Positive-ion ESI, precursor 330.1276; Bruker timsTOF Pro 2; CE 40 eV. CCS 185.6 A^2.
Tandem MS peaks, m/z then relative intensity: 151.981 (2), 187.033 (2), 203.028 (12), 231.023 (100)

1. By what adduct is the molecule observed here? [M+H]+
2. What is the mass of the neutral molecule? 329.1198
3. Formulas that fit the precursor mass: C10H19N9S2 (-0.5 ppm), C15H13F2N7 (+0.8 ppm), C17H19N3O2S (+1.6 ppm), C12H14F3N7O (-2.6 ppm), C9H24ClN7S2 (-6.0 ppm); 52 CHNOPSFCl formulas within 10 ppm
4. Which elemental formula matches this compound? C17H19N3O2S
5. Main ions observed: 231.023 C11H7N2O2S+, 203.028 C10H7N2OS+
6. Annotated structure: O=C(Nc1ccsc1C(=O)N(CC)CC(=C)C)c1ccncc1
